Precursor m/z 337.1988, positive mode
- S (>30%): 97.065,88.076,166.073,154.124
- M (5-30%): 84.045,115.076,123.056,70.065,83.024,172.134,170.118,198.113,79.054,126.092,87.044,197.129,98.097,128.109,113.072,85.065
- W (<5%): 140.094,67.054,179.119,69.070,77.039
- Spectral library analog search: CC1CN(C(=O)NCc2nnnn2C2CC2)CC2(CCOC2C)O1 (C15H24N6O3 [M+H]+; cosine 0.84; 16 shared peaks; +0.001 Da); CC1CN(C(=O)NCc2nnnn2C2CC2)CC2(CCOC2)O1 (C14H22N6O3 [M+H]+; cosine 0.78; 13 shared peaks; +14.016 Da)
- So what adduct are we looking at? [M+H]+
- Which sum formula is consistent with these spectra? C15H24N6O3
- Which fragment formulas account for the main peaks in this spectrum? 166.073 C6H8N5O+; 154.124 C9H16NO+; 123.056 C6H7N2O+; 115.076 C6H11O2+; 97.065 C6H9O+; 88.076 C4H10NO+; 84.045 C4H6NO+; 70.065 C4H8N+
- Putative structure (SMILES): O1C(C)CN(C(=O)NCc2nnnn2C2CC2)CC12CCCOC2
- Instrument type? Bruker timsTOF Pro 2
- Collision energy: 40 eV
- Collision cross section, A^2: 176.7
